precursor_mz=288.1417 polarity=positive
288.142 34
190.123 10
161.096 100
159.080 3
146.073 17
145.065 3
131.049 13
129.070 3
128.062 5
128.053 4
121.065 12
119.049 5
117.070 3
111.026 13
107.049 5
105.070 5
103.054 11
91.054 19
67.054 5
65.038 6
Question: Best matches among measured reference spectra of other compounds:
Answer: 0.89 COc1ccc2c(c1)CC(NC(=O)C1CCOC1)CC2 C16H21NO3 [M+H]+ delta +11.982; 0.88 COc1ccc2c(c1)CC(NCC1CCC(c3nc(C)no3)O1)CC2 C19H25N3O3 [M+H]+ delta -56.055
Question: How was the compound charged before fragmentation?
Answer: [M+H]+
Question: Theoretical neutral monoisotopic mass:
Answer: 287.1344
Question: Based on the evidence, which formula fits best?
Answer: C17H21NOS
Question: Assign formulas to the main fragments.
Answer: 161.096 C11H13O+, 146.073 C10H10O+, 91.054 C7H7+
Question: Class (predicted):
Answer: Benzenoids > Tetralins
Question: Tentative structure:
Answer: COc1cccc2c1CCC(NCCc1cccs1)C2
Question: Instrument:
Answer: Orbitrap ID-X, MSn scans merged into one pseudo-MS2
Question: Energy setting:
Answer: stepped or merged NCE 20/30/40/60
